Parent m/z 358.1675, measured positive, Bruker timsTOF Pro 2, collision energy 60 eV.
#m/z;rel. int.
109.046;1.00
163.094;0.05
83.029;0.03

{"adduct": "[M+H]+", "formula": "C18H20FN5O2", "fragments": "163.094 C11H12F+, 109.046 C7H6F+", "rdbe": "11", "smiles": "NC(=O)c1cn(C2CN(C(=O)C3(c4ccc(F)cc4)CCCC3)C2)nn1"}
